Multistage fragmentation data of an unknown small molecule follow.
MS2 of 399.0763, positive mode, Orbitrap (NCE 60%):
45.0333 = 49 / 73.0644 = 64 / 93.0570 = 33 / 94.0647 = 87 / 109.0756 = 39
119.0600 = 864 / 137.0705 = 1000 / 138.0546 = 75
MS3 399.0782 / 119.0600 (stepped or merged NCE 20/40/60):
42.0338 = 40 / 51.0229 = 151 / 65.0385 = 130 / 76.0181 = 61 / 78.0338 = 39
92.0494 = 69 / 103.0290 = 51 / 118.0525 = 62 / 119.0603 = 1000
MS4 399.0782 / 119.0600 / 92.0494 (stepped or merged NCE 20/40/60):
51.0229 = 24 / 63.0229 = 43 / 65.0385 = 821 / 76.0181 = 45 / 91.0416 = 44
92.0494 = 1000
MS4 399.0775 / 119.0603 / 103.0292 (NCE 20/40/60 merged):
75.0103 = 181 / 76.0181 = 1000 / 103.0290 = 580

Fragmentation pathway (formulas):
C17H20ClN2O5S+, minus C10H13ClO5S gives C7H7N2+, minus CHN gives C6H6N+
C17H20ClN2O5S+, minus C10H13ClO5S gives C7H7N2+, minus CH4 gives C6H3N2+
adduct	[M+H]+
formula	C17H19ClN2O5S
smiles	Cc1cc(C(=O)NS(=O)(=O)c2cc(Cl)ccc2OC(C)COC)ccn1
